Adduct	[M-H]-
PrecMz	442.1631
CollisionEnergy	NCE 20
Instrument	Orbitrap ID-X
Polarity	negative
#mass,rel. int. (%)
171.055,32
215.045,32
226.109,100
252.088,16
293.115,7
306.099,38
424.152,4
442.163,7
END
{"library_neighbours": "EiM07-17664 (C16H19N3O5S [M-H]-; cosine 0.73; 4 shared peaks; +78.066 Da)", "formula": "C23H21N7O3", "smiles": "O=C(CC1NC(=O)c2ccccc2NC1=O)Nc1n[nH]c(CCc2c[nH]c3ccccc23)n1"}
